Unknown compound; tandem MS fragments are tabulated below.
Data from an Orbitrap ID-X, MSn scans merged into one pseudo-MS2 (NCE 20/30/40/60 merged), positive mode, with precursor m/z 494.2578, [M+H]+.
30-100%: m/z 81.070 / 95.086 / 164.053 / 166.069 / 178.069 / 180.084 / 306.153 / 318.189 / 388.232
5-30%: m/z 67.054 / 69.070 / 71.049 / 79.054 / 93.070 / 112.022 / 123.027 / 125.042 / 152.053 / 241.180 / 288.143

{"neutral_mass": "493.2498", "precursor_ion": "C26H40NO6S+", "fragments": "123.027 C7H7S+", "formula": "C26H39NO6S", "rdbe": "8", "class": "Phenylpropanoids and polyketides > Macrolides and analogues > Epothilones and analogues", "groups": "lactone, ketone, alcohol, thiazole, epoxide", "name": "Epothilone A", "smiles": "CC(=Cc1csc(C)n1)C1CC2OC2CCCC(C)C(O)C(C)C(=O)C(C)(C)C(O)CC(=O)O1", "main_family": "Polyangiaceae"}
